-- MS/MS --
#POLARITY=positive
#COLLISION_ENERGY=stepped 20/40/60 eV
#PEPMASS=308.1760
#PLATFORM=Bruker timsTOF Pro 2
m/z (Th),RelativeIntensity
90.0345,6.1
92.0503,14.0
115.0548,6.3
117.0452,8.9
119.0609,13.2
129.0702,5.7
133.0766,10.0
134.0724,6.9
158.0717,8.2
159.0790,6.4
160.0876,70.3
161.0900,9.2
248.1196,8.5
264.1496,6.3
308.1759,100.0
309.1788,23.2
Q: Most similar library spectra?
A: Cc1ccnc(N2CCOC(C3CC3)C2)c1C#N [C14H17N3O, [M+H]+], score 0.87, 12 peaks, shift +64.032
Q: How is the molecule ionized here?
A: [M+H]+
Q: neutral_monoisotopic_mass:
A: 307.1685
Q: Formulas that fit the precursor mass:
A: C11H23ClFN7 (-0.1 ppm), C19H21N3O (+0.9 ppm), C17H26NO2P (-4.5 ppm), C13H23F2N3O3 (-6.6 ppm), C12H26N3O4P (+8.6 ppm); 16 CHNOPSFCl formulas within 10 ppm
Q: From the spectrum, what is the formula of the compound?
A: C19H21N3O
Q: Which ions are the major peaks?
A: 248.1196 C16H14N3+, 160.0876 C9H10N3+, 158.0717 C9H8N3+, 134.0724 C7H8N3+, 133.0766 C8H9N2+, 119.0609 C7H7N2+, 117.0452 C7H5N2+, 92.0503 C6H6N+
Q: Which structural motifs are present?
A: nitrile; benzene ring; pyridine; morpholine
Q: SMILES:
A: Cc1ccc(C2CN(c3nc(C)ccc3C#N)CCO2)c(C)c1
